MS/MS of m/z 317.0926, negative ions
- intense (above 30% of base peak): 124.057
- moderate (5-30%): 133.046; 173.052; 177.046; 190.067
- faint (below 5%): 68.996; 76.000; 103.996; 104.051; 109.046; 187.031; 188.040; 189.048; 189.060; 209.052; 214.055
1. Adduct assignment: [M-H]-
2. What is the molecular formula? C14H14F4N2O2
3. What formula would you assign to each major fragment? 190.067 C11H9FNO-; 188.040 C10H5FN2O-; 177.046 C9H6FN2O-; 173.052 C10H6FN2-; 124.057 C7H7FN-
4. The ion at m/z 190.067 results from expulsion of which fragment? C3H4F3NO
5. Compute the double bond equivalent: 7
6. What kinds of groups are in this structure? amide; benzene ring; trifluoromethyl; aryl fluoride
7. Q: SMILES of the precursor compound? Cc1c(F)cc(C(=O)NCC(F)(F)F)cc1NC(=O)C1CC1
8. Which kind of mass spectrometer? Bruker timsTOF Pro 2
9. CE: 60 eV
10. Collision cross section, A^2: 167.2
